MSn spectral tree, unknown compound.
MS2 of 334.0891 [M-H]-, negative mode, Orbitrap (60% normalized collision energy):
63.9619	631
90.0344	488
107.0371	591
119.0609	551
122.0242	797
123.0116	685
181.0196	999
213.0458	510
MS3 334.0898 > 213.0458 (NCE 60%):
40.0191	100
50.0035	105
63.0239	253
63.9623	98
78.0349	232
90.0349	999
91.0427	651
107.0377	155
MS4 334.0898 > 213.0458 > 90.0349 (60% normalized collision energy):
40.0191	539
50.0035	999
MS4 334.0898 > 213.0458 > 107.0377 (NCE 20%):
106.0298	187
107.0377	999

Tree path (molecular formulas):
C12H20N3O4S2- -(C3H9N2OS)-> C9H11NO3S- -(C3H7O3S)-> C6H4N-
1. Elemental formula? C12H21N3O4S2
2. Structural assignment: CN=S(=O)(c1ccc(NS(=O)(=O)CCOC)cc1)N(C)C
